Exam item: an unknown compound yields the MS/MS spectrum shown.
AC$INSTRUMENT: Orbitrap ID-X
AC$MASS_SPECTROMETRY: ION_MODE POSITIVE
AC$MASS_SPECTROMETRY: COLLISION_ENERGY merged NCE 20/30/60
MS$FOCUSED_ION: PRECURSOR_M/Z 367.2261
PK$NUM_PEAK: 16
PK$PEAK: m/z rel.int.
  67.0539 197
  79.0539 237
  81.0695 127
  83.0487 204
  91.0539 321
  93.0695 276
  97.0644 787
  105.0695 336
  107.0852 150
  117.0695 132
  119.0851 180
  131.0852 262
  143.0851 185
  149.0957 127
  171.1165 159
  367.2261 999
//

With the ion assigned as [M+H]+, the free molecule has mass 367.2261 - 1.0073 = 366.2188.
Searched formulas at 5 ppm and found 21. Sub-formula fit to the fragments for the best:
C19H31ClN4O +0.5 ppm, 100%
C18H31N4O2P +1.0 ppm, 100%
C24H30O3 -1.8 ppm, 100%
C22H29F3O +4.8 ppm, 100%
C21H31FO4 -5.0 ppm, 100%
Equal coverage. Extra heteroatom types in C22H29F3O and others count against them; C24H30O3 stands (-1.8 ppm, RDBE 10).
Diagnostic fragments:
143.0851 C11H11+, loss of C13H20O3
131.0852 C10H11+, loss of C14H20O3
105.0695 C8H9+, loss of C16H22O3
97.0644 C6H9O+, loss of C18H22O2
93.0695 C7H9+, loss of C17H22O3
91.0539 C7H7+, loss of C17H24O3
83.0487 C5H7O+, loss of C19H24O2
79.0539 C6H7+, loss of C18H24O3
67.0539 C5H7+, loss of C19H24O3
Assign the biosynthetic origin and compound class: Terpenoids; Steroids
Confirmed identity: Drospirenone, C24H30O3, CC12CCC(=O)C=C1C1CC1C1C2CCC2(C)C1C1CC1C21CCC(=O)O1
